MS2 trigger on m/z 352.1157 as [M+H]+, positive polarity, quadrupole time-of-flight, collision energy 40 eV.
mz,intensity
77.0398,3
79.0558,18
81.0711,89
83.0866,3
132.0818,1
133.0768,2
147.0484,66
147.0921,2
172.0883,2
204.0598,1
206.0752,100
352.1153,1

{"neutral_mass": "351.1075", "formula": "C16H21N3O2S2", "fragments": "206.0752 C10H12N3S+, 147.0484 C6H11O2S+, 81.0711 C6H9+, 79.0558 C6H7+", "diagnostic_ions": "77.0398 = phenyl", "smiles": "Cc1ccc(-c2nnc(SCC3CCS(=O)(=O)CC3)n2C)cc1"}
